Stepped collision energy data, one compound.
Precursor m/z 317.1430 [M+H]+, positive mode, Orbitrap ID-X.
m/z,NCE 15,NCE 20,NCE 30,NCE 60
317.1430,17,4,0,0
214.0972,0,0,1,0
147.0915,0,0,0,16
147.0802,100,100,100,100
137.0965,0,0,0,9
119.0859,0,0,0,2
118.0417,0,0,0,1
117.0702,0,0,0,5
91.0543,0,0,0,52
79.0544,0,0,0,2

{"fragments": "147.0802 C10H11O+; 91.0543 C7H7+", "formula": "C16H20N4OS", "smiles": "CCCc1ccc(C(=O)N2CCN(c3cnsn3)CC2)cc1"}
